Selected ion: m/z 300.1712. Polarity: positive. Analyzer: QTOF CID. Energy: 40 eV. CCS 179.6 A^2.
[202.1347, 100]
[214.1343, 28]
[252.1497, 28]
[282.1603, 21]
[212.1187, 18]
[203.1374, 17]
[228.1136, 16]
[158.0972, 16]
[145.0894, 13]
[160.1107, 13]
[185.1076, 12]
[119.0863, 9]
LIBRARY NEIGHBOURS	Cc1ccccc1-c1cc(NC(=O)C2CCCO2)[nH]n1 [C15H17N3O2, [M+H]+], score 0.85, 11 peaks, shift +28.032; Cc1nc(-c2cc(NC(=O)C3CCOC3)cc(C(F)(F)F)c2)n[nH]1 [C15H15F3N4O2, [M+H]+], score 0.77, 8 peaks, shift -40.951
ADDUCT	[M+H]+
FORMULA	C17H21N3O2
PRECURSOR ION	C17H22N3O2+
FRAGMENTS	282.1603 C17H20N3O+; 252.1497 C16H18N3+; 228.1136 C13H14N3O+; 214.1343 C13H16N3+; 212.1187 C13H14N3+; 202.1347 C12H16N3+; 185.1076 C12H13N2+; 119.0863 C9H11+
GROUPS	amide; benzene ring; pyrazole
NAME	N-[3-(2,4,5-trimethylphenyl)-1H-pyrazol-5-yl]oxolane-3-carboxamide
SMILES	Cc1cc(C)c(-c2cc(NC(=O)C3CCOC3)n[nH]2)cc1C
